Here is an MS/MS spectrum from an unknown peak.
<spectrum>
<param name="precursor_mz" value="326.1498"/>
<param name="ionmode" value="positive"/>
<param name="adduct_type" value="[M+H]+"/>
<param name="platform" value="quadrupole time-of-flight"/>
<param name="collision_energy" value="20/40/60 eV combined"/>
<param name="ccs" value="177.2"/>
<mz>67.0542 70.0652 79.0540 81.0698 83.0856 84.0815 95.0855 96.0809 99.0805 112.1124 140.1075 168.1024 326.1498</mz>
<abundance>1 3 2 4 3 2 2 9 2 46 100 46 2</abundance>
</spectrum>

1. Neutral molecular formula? C18H19N3O3
2. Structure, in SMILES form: O=C1CCCCCCN1Cc1nc(-c2cc3ccccc3o2)no1
3. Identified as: 1-{[3-(1-benzofuran-2-yl)-1,2,4-oxadiazol-5-yl]methyl}azocan-2-one
